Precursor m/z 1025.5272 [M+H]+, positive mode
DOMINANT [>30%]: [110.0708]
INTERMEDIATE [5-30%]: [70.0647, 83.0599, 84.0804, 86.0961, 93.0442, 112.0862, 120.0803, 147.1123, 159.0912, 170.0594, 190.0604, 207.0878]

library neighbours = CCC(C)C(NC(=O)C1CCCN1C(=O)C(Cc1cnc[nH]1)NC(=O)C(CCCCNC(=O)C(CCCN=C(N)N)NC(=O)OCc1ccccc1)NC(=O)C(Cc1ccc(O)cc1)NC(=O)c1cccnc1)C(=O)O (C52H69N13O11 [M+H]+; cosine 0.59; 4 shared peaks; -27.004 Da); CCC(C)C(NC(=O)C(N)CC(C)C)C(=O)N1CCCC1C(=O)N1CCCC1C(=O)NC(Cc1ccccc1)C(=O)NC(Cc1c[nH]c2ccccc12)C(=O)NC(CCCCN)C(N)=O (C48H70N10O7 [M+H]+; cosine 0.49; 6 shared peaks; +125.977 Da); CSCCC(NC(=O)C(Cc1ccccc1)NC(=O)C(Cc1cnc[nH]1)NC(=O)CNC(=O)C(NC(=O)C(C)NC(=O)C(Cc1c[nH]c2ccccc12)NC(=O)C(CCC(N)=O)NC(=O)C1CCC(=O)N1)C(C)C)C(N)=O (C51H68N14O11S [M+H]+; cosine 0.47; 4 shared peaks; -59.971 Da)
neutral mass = 1024.5243
formula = C50H68N14O10
fragments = 159.0912 C10H11N2+, 120.0803 C8H10N+, 110.0708 C5H8N3+
class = Organic acids and derivatives > Carboxylic acids and derivatives > Amino acids, peptides, and analogues
smiles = CCCCC(NC(C)=O)C(=O)NC1CC(=O)NCCCCC(C(=O)O)NC(=O)C(Cc2c[nH]c3ccccc23)NC(=O)C(CCCN=C(N)N)NC(=O)C(Cc2ccccc2)NC(=O)C(Cc2cnc[nH]2)NC1=O
name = Bremelanotide
instrument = Orbitrap ID-X
collision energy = 60% (normalized)
